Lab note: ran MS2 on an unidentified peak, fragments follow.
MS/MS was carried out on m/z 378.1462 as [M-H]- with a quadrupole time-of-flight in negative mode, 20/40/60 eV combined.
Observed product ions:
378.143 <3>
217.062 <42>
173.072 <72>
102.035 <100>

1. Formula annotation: C21H21N3O4
2. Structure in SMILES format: CCc1ccccc1NC(=O)COC(=O)c1nn(CC)c(=O)c2ccccc12
